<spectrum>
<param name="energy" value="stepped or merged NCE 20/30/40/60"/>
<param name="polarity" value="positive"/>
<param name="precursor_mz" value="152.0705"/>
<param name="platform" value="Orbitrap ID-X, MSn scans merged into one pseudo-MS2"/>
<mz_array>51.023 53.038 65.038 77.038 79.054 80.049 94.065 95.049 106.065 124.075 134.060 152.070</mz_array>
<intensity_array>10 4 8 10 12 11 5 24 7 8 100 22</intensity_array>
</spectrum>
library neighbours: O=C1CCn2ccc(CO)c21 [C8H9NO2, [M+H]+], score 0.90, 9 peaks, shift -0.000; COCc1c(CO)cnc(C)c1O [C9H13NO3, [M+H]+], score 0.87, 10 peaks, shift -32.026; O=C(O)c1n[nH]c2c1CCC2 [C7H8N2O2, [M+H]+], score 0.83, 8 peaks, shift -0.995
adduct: [M+H-H2O]+
formula: C8H11NO3
fragments: 134.060 C8H8NO+, 124.075 C7H10NO+, 106.065 C7H8N+, 94.065 C6H8N+, 80.049 C5H6N+
neutral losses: H2O (water) to 134.060; CO (carbon monoxide) to 124.075
class: Pyridines and derivatives / Pyridoxines
groups: alcohol, pyridine
name: pyridoxine
smiles: Cc1ncc(CO)c(CO)c1O
reported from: Homo sapiens, Escherichia coli
